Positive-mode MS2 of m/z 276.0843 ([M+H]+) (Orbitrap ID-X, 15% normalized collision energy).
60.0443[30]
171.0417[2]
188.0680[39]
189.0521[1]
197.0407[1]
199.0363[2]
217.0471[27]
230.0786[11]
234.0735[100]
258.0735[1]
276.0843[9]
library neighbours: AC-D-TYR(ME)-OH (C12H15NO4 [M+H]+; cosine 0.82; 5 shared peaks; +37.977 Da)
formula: C12H12F3NO3
precursor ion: C12H13F3NO3+
fragments: 234.0735 C10H11F3NO2+, 230.0786 C11H11F3NO+, 217.0471 C10H8F3O2+, 188.0680 C9H9F3N+, 60.0443 C2H6NO+
smiles: CC(=O)NC(C)(C(=O)O)c1cccc(C(F)(F)F)c1
